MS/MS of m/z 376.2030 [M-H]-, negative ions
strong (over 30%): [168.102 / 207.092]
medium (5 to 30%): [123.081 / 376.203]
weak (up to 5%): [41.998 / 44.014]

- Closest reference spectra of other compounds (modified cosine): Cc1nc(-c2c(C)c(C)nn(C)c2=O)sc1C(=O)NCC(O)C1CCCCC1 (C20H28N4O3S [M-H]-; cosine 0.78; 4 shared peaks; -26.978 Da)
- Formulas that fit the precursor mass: C23H27N3O2 (-0.1 ppm), C10H26F3N9O3 (-2.1 ppm), C17H33Cl2N5 (-2.7 ppm); 23 CHNOPSFCl formulas within 5 ppm
- Predicted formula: C23H27N3O2
- Identify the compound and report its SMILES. n1(C(C(=O)NC2CCCCCC2CO)c2ccccc2)cnc2ccccc21
- MS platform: Orbitrap ID-X
- Collision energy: NCE 20%
